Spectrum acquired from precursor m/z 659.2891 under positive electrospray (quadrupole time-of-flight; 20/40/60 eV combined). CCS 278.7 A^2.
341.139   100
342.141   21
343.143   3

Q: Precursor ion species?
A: [2M+Na]+
Q: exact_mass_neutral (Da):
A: 318.1492
Q: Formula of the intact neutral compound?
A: C16H19FN4O2
Q: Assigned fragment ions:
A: 341.139 C16H19FN4NaO2+
